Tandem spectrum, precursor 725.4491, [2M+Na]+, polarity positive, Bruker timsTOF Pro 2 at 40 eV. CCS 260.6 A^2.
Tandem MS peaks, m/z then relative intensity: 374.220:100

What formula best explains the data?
C22H29N3O
Which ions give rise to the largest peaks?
374.220 C22H29N3NaO+
